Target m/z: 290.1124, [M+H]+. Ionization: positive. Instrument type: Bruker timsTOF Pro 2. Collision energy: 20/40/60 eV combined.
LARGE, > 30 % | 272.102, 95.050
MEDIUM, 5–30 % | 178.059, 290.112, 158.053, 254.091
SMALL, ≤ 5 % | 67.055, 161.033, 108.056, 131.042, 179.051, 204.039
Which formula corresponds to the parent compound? C12H14F3N3O2
Structure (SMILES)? Cc1cc(C(F)(F)F)nc(NC2CCCC2C(=O)O)n1
